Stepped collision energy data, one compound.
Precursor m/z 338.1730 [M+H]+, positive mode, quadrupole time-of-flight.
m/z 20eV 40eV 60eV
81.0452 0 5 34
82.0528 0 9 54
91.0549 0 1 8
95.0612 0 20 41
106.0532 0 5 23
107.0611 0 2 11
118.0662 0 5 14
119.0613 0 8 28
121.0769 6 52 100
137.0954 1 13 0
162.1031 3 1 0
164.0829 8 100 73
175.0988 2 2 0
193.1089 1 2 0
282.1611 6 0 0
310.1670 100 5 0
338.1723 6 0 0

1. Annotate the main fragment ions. 164.0829 C8H10N3O+; 121.0769 C7H9N2+; 119.0613 C7H7N2+; 107.0611 C6H7N2+; 106.0532 C6H6N2+; 95.0612 C5H7N2+; 82.0528 C4H6N2+; 81.0452 C4H5N2+
2. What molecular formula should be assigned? C17H19N7O
3. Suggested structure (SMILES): Cc1ccc(-c2nnn(CC(=O)NC3CCc4nccn4C3)n2)cc1
4. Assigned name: N-{5H,6H,7H,8H-imidazo[1,2-a]pyridin-6-yl}-2-[5-(4-methylphenyl)-2H-1,2,3,4-tetrazol-2-yl]acetamide
